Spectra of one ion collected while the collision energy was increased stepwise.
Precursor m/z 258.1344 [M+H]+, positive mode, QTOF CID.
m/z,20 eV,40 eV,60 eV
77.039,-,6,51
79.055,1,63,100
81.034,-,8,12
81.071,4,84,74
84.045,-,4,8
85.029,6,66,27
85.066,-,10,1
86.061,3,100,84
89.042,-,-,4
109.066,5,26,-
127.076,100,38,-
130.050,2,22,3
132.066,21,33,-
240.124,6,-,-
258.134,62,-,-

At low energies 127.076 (C7H11O2+) dominates the spectrum; 79.055 (C6H7+) does so at high energies.
Major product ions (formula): 132.066 C5H10NO3+, 130.050 C5H8NO3+, 127.076 C7H11O2+, 109.066 C7H9O+, 86.061 C4H8NO+, 85.029 C4H5O2+, 81.071 C6H9+, 81.034 C5H5O+. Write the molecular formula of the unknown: C12H19NO5. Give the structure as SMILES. O=C(O)C1CN(C(=O)CCC2CCCO2)CCO1.
